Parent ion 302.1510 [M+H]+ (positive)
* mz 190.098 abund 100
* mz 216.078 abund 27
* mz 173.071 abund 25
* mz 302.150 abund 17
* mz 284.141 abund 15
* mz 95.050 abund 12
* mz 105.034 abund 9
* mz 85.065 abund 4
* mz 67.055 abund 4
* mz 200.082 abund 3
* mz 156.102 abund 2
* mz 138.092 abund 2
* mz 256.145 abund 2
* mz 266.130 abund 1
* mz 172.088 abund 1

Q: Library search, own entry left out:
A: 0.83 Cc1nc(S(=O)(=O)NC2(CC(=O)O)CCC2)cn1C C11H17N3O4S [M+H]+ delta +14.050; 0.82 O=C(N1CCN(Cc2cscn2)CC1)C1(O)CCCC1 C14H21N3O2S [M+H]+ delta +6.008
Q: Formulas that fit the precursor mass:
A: C13H20FN3O4 (-0.2 ppm), C9H25ClN5O2P (+0.9 ppm), C16H19N3O3 (+3.6 ppm); 30 CHNOPSFCl formulas within 10 ppm
Q: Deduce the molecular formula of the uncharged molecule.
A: C16H19N3O3
Q: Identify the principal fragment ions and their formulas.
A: 216.078 C11H10N3O2+, 190.098 C10H12N3O+, 173.071 C10H9N2O+
Q: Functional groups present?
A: amide; alcohol; benzene ring
Q: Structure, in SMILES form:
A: CC(NC(=O)C1(O)CCCC1)c1noc(-c2ccccc2)n1
Q: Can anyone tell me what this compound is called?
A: 1-hydroxy-N-[1-(5-phenyl-1,2,4-oxadiazol-3-yl)ethyl]cyclopentane-1-carboxamide
Q: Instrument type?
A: Bruker timsTOF Pro 2
Q: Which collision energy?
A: 20 eV
Q: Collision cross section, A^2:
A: 171.4
